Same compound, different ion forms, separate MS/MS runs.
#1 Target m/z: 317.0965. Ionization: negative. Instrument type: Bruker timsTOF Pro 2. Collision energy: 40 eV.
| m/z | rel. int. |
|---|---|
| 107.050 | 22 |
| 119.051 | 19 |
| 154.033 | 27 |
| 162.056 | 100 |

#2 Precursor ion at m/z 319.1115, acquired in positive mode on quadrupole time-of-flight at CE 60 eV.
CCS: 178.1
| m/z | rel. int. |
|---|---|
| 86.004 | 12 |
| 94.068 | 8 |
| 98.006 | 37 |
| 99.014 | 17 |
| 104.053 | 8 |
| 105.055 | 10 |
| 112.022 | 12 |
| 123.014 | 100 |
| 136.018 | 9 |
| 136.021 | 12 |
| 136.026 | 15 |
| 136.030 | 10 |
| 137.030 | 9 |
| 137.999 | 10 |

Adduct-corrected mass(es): 318.1038 from 317.0965 as [M-H]-, 318.1042 from 319.1115 as [M+H]+.
Formula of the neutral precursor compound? C16H18N2O3S. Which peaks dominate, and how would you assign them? from the [M-H]- precursor, 162.056 C9H8NO2-; 154.033 C7H8NOS-; 119.051 C8H7O-; 107.050 C7H7O-. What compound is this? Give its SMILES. O=C(NCCc1cccc(O)c1)c1cnc(C2CCCO2)s1. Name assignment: N-[2-(3-hydroxyphenyl)ethyl]-2-(oxolan-2-yl)-1,3-thiazole-5-carboxamide.
